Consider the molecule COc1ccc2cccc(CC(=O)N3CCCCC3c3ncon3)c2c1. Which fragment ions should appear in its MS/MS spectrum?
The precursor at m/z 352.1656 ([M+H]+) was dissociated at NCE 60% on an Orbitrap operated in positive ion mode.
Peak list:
peak(56.050, 0.04) = C3H6N+
peak(84.081, 1.00) = C5H10N+
peak(128.062, 0.06) = C10H8+
peak(141.070, 0.02) = C11H9+
peak(156.057, 0.06) = C11H8O+
peak(171.081, 0.79) = C12H11O+
